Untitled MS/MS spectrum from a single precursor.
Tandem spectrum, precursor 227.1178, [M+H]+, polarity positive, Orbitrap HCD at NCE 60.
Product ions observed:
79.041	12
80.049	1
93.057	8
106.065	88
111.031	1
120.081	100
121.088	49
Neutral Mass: 226.1106
Precursor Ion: C14H15N2O+
Fragments: 121.088 C8H11N+; 120.081 C8H10N+; 106.065 C7H8N+
Formula: C14H14N2O
Rdbe: 9
Class: Organic oxygen compounds > Organooxygen compounds > Carbonyl compounds
Groups: ketone; pyridine
Name: metyrapone
Smiles: c1ncccc1C(C)(C)C(=O)c1cccnc1
